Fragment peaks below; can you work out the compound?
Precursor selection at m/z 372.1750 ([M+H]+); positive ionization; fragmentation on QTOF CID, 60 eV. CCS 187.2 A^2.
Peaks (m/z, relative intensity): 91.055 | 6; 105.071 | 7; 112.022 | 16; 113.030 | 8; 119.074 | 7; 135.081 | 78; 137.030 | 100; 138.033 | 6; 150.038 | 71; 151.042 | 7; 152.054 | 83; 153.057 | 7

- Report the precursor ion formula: C20H26N3O2S+
- Looking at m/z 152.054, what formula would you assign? C8H10NS+
- MolecularFormula: C20H25N3O2S
- Degrees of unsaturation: 10
- SMILES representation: COc1ccc2c(c1)CCCN(C(=O)NC(c1nc(C)cs1)C1CC1)C2
